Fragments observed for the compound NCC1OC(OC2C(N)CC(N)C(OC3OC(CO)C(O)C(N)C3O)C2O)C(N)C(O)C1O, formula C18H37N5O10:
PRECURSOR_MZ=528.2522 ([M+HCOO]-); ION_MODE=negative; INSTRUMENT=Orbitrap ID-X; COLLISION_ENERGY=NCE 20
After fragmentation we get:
strong (>30%): 482.246 [C18H36N5O10-]
medium (5-30%): 160.061 321.177 [C12H25N4O6-]
